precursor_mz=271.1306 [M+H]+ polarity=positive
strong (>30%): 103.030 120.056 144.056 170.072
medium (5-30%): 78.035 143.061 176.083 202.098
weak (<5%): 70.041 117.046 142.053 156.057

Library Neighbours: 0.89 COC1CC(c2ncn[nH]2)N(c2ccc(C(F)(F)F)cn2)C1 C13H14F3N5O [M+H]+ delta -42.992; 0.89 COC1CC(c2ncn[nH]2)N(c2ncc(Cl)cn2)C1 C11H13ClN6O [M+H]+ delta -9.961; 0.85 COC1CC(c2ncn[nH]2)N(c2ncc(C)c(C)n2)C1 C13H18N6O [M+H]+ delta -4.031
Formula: C13H14N6O
Fragments: 170.072 C10H8N3+, 144.056 C8H6N3+, 120.056 C6H6N3+
Groups: methoxy, nitrile, pyridine, pyrrolidine
Smiles: C(#N)c1ccnc(N2CC(OC)CC2c2ncn[nH]2)c1
Instrument: Bruker timsTOF Pro 2
Collision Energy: 40 eV
Ccs: 162.8
